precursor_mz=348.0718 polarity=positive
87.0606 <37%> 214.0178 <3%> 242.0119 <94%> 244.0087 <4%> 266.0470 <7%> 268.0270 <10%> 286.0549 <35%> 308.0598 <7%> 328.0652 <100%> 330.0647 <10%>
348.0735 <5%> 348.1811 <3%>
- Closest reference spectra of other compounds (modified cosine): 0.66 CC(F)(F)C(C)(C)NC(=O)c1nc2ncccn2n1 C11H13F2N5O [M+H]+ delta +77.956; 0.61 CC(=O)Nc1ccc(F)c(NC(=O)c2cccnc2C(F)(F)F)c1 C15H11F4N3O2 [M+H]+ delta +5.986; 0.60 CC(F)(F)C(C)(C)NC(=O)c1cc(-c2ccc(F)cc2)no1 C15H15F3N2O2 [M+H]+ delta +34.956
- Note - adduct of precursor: [M+H]+
- Possible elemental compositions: C14H15F2NO5S (+1.8 ppm), C14H18FNO4S2 (-4.6 ppm), C14H12F3NO6 (+8.2 ppm), C11H11F2N5O6 (-9.3 ppm); 96 CHNOPSFCl formulas within 10 ppm
- Formula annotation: C14H15F2NO5S
- Deduce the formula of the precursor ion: C14H16F2NO5S+
- Which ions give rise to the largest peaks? 330.0647 C14H14F2NO4S+; 328.0652 C14H15FNO5S+; 286.0549 C12H13FNO4S+; 242.0119 C9H8NO5S+; 87.0606 C5H8F+
- Structural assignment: CS(=O)(=O)c1cc(NC(=O)CC2CC(F)(F)C2)cc(C(=O)O)c1
- Instrument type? Bruker timsTOF Pro 2
- Which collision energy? 20 eV
- CCS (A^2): 186.9
